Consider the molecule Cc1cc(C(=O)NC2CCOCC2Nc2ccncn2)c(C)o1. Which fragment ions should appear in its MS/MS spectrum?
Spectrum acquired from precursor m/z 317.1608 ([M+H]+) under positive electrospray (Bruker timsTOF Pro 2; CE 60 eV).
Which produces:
{"ms2": {"123.0445": 100,"96.0563": 26,"108.0559": 22,"81.0337": 16,"122.0720": 13,"95.0605": 10,"81.0448": 8,"83.0492": 5,"150.0668": 5,"95.0495": 5,"94.0656": 3,"148.0877": 3}}
Collision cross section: 181.8
